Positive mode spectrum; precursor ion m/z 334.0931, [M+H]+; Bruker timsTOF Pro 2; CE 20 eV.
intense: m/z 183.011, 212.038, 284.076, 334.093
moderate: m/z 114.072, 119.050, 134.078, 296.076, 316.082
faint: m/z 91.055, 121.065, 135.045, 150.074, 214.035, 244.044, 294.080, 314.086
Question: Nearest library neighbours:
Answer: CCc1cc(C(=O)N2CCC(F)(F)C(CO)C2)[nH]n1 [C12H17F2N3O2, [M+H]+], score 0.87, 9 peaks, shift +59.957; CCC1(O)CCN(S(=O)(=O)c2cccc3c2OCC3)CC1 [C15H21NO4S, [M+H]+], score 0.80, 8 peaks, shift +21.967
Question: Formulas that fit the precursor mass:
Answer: C16H15NO7 (+2.9 ppm), C14H17F2NO4S (+3.6 ppm), C14H21Cl2N3S (+7.5 ppm); 71 CHNOPSFCl formulas within 10 ppm
Question: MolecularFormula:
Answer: C14H17F2NO4S
Question: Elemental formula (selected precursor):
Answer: C14H18F2NO4S+
Question: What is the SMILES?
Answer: O=S(=O)(c1cccc2c1OCC2)N1CCC(F)(F)C(CO)C1
